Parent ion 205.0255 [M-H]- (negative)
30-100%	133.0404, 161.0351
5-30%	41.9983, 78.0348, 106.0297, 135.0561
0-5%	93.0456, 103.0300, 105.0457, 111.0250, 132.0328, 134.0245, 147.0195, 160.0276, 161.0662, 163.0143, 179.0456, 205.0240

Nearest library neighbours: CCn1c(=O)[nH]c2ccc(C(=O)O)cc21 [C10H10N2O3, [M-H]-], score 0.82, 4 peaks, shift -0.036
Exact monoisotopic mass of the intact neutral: 206.0328
Which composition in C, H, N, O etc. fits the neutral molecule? C9H6N2O4
Product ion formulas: 161.0351 C8H5N2O2-, 133.0404 C7H5N2O-, 106.0297 C6H4NO-, 78.0348 C5H4N-, 41.9983 CNO-
Hallmark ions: 41.9983 = cyanate
Identify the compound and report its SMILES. O=C(O)CN1C(=O)c2ccncc2C1=O
Which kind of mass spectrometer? Orbitrap ID-X, MSn scans merged into one pseudo-MS2
CE: stepped or merged NCE 15/20/40/60
